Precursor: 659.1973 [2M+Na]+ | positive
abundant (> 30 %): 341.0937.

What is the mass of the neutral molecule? 318.1038
Provide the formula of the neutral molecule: C16H18N2O3S
Which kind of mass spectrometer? Bruker timsTOF Pro 2
Energy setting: 40 eV
Collision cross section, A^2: 244.0
